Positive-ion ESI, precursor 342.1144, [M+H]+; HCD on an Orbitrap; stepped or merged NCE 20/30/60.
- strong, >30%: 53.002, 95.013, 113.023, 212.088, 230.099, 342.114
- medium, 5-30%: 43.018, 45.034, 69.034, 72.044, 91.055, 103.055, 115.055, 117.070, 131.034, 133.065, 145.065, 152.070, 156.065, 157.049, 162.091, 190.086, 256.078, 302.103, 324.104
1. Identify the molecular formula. C16H17F2NO5
2. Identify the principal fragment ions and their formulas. 230.099 C11H14F2NO2+, 113.023 C5H5O3+, 95.013 C5H3O2+
3. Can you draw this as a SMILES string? O=C(O)C1(C(=O)N2CCOC(c3cccc(OC(F)F)c3)C2)CC1
